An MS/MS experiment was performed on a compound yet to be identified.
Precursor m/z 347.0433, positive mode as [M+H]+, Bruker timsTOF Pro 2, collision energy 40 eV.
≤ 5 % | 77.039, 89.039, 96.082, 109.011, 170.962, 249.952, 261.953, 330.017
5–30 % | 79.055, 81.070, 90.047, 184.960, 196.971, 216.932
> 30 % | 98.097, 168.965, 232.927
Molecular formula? C13H19BrN2O2S. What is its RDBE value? 5. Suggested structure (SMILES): Cc1ccc(S(=O)(=O)NC2CCCCC2N)c(Br)c1. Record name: N-[(1R,2R)-2-aminocyclohexyl]-2-bromo-4-methylbenzene-1-sulfonamide.
